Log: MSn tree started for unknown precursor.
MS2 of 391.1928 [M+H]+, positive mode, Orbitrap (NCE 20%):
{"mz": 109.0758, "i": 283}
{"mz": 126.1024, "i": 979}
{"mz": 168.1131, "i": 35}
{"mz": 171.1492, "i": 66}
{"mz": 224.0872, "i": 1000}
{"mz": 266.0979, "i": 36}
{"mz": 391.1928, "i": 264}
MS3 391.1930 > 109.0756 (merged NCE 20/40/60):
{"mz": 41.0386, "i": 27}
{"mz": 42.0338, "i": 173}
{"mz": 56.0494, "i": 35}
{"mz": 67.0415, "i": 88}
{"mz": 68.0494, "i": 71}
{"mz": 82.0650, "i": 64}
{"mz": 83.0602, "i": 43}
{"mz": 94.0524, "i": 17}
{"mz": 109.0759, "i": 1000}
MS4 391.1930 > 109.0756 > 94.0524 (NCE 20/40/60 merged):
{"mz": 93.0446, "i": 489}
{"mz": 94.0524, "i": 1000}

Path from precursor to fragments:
C23H24FN4O+ -(C17H15FN2O)-> C6H9N2+ -(CH3)-> C5H6N2+
Chemical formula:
C23H23FN4O
Deduced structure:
c1cccc(-c2[nH]c3ccc(F)cc3c2CCC(=O)NCCc2cnn(C)c2)c1
Identified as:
3-(5-fluoro-2-phenyl-1H-indol-3-yl)-N-[2-(1-methyl-1H-pyrazol-4-yl)ethyl]propanamide
